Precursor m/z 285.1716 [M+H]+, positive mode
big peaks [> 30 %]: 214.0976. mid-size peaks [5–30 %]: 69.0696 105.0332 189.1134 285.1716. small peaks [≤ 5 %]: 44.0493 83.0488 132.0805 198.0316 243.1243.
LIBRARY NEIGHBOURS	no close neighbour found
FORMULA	C16H20N4O
GROUPS	urea; benzene ring; pyrrolidine; imidazole
SMILES	c1(C(C)NC(=O)N2CCCC2)ccc(-n2ccnc2)cc1
INSTRUMENT	Orbitrap ID-X
COLLISION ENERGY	30% (normalized)
